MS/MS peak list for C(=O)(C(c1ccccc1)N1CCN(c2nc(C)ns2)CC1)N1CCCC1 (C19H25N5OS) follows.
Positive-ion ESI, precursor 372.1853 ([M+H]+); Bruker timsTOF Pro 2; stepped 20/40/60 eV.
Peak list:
<pre>
160.113|100 "C11H14N+"
273.118|80 "C14H17N4S+"
372.186|63 "C19H26N5OS+"
169.055|25 "C6H9N4S+"
91.055|19 "C7H7+"
127.033|15 "C5H7N2S+"
132.081|13 "C9H10N+"
168.060|13 "C7H10N3S+"
105.070|12
142.044|6 "C5H8N3S+"
100.022|5
275.115|5
96.056|5
158.097|4 "C11H12N+"
131.086|4 "C10H11+"
188.107|3 "C12H14NO+"
118.066|3 "C8H8N+"
182.063|2
200.119|2 "C12H14N3+"
</pre>
